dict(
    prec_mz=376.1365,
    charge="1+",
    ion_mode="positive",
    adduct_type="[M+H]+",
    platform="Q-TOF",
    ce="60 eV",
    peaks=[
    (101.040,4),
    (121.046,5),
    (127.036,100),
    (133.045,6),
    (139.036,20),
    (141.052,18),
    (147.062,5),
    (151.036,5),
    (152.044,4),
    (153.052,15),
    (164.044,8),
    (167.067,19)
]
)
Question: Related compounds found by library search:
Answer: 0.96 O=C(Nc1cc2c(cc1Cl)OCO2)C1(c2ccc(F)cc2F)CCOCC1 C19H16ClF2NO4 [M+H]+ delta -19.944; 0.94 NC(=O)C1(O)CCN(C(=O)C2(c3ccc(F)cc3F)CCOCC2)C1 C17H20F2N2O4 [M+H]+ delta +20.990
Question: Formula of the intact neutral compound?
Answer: C20H19F2NO4
Question: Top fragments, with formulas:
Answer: 167.067 C10H9F2+, 153.052 C9H7F2+, 141.052 C8H7F2+, 139.036 C8H5F2+, 127.036 C7H5F2+
Question: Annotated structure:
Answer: O=C(Nc1cccc2c1OCCO2)C1(c2ccc(F)cc2F)CCOCC1
